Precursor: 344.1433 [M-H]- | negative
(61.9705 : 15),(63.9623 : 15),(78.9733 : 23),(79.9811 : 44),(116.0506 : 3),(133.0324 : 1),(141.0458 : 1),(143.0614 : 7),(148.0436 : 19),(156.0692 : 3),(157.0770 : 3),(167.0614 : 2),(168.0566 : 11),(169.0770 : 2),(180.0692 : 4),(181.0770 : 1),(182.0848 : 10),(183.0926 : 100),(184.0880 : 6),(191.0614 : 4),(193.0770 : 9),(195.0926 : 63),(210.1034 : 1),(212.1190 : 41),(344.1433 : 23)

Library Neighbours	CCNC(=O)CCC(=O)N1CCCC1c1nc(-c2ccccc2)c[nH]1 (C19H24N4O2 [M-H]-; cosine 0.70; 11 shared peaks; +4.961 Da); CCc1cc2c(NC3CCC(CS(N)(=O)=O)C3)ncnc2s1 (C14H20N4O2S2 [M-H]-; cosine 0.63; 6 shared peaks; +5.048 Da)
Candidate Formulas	C10H27N5O4S2 (+0.4 ppm), C18H23N3O2S (-1.5 ppm), C12H26Cl2FN5O (+2.1 ppm), C13H26F3N3S2 (-4.2 ppm), C12H29Cl2N5S (-4.3 ppm); 30 CHNOPSFCl formulas within 5 ppm
Formula	C18H23N3O2S
Precursor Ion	C18H22N3O2S-
Fragments	212.1190 C13H14N3-, 195.0926 C13H11N2-, 183.0926 C12H11N2-, 79.9811 H2NO2S-, 78.9733 HNO2S-
Smiles	O=S(=O)(CCC1CC1)N1CCCC1c1ncc(-c2ccccc2)[nH]1
Instrument	Orbitrap ID-X, MSn scans merged into one pseudo-MS2
Collision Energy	NCE 20/30/40/60 merged
